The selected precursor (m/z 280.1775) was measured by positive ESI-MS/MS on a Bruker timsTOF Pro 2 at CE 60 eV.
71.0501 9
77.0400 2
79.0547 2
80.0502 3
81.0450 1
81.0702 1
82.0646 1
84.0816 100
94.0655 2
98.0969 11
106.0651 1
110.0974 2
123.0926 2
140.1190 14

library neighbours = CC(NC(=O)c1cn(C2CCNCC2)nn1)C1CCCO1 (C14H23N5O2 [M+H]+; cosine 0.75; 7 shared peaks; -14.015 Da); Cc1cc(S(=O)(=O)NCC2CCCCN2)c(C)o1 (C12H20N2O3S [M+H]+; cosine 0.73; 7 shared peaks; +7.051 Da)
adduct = [M+H]+
formula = C13H21N5O2
precursor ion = C13H22N5O2+
fragments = 98.0969 C6H12N+, 84.0816 C5H10N+, 71.0501 C4H7O+
groups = amide; piperidine
smiles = O=C(CC1CCCO1)N1CCCCC1Cc1nn[nH]n1
name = 2-(oxolan-2-yl)-1-{2-[(2H-1,2,3,4-tetrazol-5-yl)methyl]piperidin-1-yl}ethan-1-one
